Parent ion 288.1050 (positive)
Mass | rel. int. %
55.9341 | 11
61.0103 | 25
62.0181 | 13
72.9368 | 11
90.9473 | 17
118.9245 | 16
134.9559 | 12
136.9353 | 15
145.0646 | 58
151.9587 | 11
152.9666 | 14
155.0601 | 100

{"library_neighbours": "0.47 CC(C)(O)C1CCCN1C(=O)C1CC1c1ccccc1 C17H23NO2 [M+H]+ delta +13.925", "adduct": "[M+H-H2O]+", "neutral_mass": "305.1086", "formula": "C16H19NO3S", "smiles": "O=S(=O)(NCC1(O)CCCC1)c1ccc2ccccc2c1", "instrument": "Orbitrap ID-X", "collision_energy": "NCE 60%"}
